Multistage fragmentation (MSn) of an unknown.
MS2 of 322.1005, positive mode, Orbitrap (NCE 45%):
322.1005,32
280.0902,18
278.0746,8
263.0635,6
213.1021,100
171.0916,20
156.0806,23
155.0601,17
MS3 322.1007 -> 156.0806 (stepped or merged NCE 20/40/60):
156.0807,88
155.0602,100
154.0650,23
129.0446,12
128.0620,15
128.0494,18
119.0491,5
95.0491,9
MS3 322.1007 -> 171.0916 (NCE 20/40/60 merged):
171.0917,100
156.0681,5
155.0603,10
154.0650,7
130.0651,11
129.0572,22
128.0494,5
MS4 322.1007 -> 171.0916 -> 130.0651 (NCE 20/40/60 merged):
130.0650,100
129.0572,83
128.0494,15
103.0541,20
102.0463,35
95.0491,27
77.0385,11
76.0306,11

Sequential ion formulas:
C18H16N3OS+ -(C7H6N2OS)-> C11H10N+
C18H16N3OS+ -(C7H5NOS)-> C11H11N2+ -(C2H3N)-> C9H8N+
1. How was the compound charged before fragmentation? [M+H]+
2. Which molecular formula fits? C18H15N3OS
3. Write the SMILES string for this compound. CC(=O)N1N=C(c2cccs2)CC1c1ccc2ncccc2c1
